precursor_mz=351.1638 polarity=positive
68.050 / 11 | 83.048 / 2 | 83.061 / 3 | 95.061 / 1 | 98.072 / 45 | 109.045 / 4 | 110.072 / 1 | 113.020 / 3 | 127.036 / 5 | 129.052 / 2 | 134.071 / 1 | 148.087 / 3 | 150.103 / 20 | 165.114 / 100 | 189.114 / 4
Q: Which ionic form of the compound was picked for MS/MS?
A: [M+H]+
Q: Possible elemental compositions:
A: C17H20F2N4O2 (+3.1 ppm), C17H29ClFO2P (-3.6 ppm), C9H24F2N6O4S (+5.0 ppm), C12H18F4N8 (-7.2 ppm); 57 CHNOPSFCl formulas within 10 ppm
Q: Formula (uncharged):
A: C17H20F2N4O2
Q: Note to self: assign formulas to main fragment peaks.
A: 189.114 C10H13N4+; 127.036 C7H5F2+; 109.045 C7H6F+; 98.072 C4H8N3+; 68.050 C4H6N+
Q: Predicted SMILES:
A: CCc1nc2n(n1)CCCC2NC(=O)C(C)Oc1ccc(F)c(F)c1
Q: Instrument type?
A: Bruker timsTOF Pro 2
Q: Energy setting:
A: 60 eV
Q: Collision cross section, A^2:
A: 184.7
